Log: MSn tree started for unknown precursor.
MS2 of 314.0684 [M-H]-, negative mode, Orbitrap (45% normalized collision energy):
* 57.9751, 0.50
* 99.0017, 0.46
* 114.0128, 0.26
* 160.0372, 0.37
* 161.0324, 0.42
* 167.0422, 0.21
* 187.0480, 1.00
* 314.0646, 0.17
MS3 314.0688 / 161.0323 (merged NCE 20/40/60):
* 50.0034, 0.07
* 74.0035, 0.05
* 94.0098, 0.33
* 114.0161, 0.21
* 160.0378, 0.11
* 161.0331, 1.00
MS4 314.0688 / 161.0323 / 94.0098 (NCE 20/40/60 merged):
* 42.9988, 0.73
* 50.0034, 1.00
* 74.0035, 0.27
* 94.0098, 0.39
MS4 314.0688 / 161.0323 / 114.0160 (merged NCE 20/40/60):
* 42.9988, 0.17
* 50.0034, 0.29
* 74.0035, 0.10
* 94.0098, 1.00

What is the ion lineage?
C12H11F3N5S-, minus C6H7N3S gives C6H4F3N2-, minus CH2FN gives C5H2F2N-
Formula: C12H12F3N5S
Smiles: Cc1nnc(N2CC(Nc3ccc(C(F)(F)F)cn3)C2)s1
